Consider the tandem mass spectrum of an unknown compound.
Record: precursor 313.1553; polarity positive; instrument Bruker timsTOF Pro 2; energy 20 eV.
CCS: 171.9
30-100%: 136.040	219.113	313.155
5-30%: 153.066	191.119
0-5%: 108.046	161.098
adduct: [M+H]+
formula: C18H20N2O3
smiles: C(=O)(NC1CCCC1Oc1ccccc1)c1ccn(C)c(=O)c1
